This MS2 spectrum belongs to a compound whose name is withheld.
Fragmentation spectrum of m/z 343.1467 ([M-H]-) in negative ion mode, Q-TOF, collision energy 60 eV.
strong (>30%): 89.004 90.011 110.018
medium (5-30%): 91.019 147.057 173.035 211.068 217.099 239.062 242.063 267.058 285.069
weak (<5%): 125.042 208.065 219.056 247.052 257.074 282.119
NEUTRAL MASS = 344.1536
PRECURSOR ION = C19H20FN2O3-
FRAGMENTS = 110.018 C6H3FO-, 90.011 C6H2O-, 89.004 C6HO-
FORMULA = C19H21FN2O3
RDBE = 10
GROUPS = amide; methoxy; benzene ring; aryl fluoride
NAME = 4-fluoro-3-methoxy-N-[2-methyl-5-(2-methylpropanamido)phenyl]benzamide
SMILES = COc1cc(C(=O)Nc2cc(NC(=O)C(C)C)ccc2C)ccc1F
